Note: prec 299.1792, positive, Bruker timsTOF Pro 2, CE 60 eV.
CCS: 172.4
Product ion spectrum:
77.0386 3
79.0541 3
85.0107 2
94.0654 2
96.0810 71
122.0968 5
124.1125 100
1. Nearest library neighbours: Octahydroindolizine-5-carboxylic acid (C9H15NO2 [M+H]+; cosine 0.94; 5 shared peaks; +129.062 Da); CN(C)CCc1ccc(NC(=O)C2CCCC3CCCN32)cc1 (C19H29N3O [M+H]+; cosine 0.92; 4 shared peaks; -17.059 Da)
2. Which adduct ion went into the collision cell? [M+H]+
3. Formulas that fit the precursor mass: C15H23F5 (-0.2 ppm), C15H26N2O2S (+1.4 ppm), C14H28ClFO3 (+2.8 ppm); 21 CHNOPSFCl formulas within 10 ppm
4. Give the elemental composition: C15H26N2O2S
5. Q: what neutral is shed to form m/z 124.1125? C7H13NO2S
6. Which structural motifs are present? amide, alcohol, tertiary amine, thioether, piperidine, pyrrolidine
7. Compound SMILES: O=C(NC1(CO)CCSCC1)C1CCCC2CCCN21
